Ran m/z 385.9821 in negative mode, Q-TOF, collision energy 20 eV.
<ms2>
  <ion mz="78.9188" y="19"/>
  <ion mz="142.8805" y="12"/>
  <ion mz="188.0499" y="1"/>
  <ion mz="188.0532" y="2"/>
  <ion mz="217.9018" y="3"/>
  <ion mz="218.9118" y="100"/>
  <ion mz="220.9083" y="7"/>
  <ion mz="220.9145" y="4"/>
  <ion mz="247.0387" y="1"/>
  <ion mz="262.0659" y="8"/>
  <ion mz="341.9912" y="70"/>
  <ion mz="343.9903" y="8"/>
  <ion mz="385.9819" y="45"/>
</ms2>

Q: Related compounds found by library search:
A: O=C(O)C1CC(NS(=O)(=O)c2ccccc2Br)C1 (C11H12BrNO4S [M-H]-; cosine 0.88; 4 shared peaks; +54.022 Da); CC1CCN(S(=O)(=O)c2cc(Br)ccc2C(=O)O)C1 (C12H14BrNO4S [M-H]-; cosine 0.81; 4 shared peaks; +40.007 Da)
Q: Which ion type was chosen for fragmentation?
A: [M-H]-
Q: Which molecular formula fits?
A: C13H14BrN3O4S
Q: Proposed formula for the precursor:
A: C13H13BrN3O4S-
Q: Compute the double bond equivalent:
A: 8
Q: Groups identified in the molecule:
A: carboxylic acid; sulfonamide; benzene ring; pyrazole; aryl bromide
Q: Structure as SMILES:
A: Cc1nn(C)c(C)c1NS(=O)(=O)c1cc(C(=O)O)ccc1Br
